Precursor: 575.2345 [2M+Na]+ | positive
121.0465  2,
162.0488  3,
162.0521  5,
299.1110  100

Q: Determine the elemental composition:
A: C13H16N4O3
Q: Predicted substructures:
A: amide; benzene ring
Q: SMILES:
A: CCOc1ccccc1OCC(=O)Nc1n[nH]c(C)n1
Q: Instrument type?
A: Bruker timsTOF Pro 2
Q: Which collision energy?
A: 40 eV
Q: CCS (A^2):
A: 247.0
